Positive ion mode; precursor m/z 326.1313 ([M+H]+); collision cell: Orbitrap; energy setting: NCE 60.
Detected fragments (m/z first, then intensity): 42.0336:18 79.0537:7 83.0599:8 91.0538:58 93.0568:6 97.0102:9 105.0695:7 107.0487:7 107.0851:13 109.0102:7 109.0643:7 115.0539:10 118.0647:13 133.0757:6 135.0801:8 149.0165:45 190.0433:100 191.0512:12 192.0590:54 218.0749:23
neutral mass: 325.1249
formula: C18H19N3OS
fragments: 218.0749 C11H12N3S+; 192.0590 C9H10N3S+; 190.0433 C9H8N3S+; 107.0851 C8H11+; 91.0538 C7H7+
groups: thioether, benzene ring
smiles: Cc1ccccc1OCCSc1nnc(C)n1-c1ccccc1
name: 2-methylphenyl2-[(5-methyl-4-phenyl-4H-1,2,4-triazol-3-yl)thio]ethylether
